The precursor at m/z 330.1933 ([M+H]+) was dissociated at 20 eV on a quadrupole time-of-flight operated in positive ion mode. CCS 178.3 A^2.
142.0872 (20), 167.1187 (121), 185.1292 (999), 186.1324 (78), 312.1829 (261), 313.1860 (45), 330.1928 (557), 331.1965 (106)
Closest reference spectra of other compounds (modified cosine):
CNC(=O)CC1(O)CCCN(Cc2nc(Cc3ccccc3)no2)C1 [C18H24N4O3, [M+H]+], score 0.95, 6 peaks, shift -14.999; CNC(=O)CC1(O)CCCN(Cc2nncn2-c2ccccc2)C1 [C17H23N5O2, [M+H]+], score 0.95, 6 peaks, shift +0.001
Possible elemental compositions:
C17H23N5O2 (+2.6 ppm), C11H25F2N5O4 (-4.4 ppm), C10H28N5O5P (+9.8 ppm); 26 CHNOPSFCl formulas within 10 ppm
Formula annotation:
C17H23N5O2
Structure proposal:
C(c1ncnn1-c1ccccc1)N1CCCC(O)(CC(=O)NC)C1
